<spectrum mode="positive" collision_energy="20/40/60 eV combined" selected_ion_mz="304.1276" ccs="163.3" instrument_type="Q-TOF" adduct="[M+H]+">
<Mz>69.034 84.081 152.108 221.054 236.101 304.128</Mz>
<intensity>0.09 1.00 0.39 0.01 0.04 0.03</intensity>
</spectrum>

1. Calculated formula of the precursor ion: C13H17F3N3O2+
2. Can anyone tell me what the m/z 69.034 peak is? C4H5O+
3. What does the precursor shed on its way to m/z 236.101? C4H4O
4. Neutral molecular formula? C13H16F3N3O2
5. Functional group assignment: amide, piperidine, trifluoromethyl
6. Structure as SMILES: O=C(C1CC1)N1CCCCC1c1nnc(CC(F)(F)F)o1
